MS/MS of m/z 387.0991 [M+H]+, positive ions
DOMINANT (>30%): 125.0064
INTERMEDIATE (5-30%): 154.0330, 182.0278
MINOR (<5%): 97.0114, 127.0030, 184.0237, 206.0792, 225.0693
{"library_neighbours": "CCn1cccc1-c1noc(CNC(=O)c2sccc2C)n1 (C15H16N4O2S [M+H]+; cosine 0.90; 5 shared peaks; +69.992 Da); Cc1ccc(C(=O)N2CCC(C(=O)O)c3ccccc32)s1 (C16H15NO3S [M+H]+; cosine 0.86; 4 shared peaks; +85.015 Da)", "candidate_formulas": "C11H16F6N2O6 (+1.5 ppm), C17H17F3N2O3S (+1.6 ppm), C10H21Cl2N8O2P (+4.2 ppm); 182 CHNOPSFCl formulas within 10 ppm", "formula": "C17H17F3N2O3S", "fragments": "225.0693 C10H13N2O2S+, 206.0792 C9H11F3NO+", "groups": "amide; benzene ring; thiophene; trifluoromethyl", "smiles": "Cc1ccc(C(=O)NCC(=O)NCCOc2ccc(C(F)(F)F)cc2)s1", "instrument": "Bruker timsTOF Pro 2", "collision_energy": "20/40/60 eV combined", "ccs": "183.2"}
